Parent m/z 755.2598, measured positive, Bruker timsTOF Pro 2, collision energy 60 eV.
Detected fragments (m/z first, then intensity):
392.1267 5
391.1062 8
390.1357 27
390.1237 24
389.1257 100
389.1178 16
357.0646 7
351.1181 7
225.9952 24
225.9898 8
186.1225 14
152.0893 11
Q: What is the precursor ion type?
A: [2M+Na]+
Q: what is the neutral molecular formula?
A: C16H22N4O4S
Q: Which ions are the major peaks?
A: 225.9898 C5H5N3NaO4S+
Q: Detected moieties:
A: sulfone, urea, benzene ring
Q: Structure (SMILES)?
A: Cc1cc(C)c(CCNC(=O)Nc2nc(CS(C)(=O)=O)no2)c(C)c1
Q: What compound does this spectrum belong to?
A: 3-[3-(methanesulfonylmethyl)-1,2,4-oxadiazol-5-yl]-1-[2-(2,4,6-trimethylphenyl)ethyl]urea
